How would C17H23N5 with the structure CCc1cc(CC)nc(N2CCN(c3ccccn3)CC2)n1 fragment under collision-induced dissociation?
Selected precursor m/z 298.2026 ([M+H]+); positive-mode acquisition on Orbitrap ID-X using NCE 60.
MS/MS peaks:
strong (>30%): 96.0441 121.0757 163.1101 178.1338
medium (5-30%): 94.0648 147.0914 162.1024
weak (<5%): 78.0335 80.0492 91.0539 95.0601 104.0491 108.0805 118.0649 119.0601 132.0679 135.0914 151.1228 153.1018 204.1495
